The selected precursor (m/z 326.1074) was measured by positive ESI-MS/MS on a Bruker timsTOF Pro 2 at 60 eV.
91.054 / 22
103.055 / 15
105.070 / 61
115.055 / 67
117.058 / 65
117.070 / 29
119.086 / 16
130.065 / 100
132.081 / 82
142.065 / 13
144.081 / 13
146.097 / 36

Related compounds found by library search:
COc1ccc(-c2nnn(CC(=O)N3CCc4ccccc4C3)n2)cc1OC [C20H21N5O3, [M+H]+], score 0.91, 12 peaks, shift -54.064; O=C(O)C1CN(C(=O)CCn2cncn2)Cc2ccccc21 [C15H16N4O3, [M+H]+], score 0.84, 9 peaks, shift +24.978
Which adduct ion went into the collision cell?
[M+H]+
Formula:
C16H15N5OS
Which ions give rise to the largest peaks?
132.081 C9H10N+; 130.065 C9H8N+; 117.058 C8H7N+; 115.055 C9H7+; 105.070 C8H9+
Functional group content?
amide, benzene ring, thiophene
Elucidated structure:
O=C(Cn1nnc(-c2cccs2)n1)N1CCc2ccccc2C1
